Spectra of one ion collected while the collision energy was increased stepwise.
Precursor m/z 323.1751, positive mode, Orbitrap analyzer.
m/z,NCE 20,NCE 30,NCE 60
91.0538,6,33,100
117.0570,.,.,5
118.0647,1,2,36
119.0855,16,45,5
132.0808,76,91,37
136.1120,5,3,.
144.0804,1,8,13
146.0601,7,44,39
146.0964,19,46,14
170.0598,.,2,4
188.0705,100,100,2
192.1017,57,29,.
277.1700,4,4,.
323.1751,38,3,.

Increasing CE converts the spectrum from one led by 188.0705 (C11H10NO2+) to one led by 91.0538 (C7H7+).
Q: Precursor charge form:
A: [M+H]+
Q: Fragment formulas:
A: 192.1017 C11H14NO2+, 188.0705 C11H10NO2+, 146.0964 C10H12N+, 146.0601 C9H8NO+, 144.0804 C10H10N+, 132.0808 C9H10N+, 119.0855 C9H11+, 118.0647 C8H8N+
Q: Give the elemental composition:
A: C20H22N2O2
Q: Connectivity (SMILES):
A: CC(CNC(Cc1c[nH]c2ccccc12)C(=O)O)c1ccccc1
Q: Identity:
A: N-(2-phenylpropyl)tryptophan
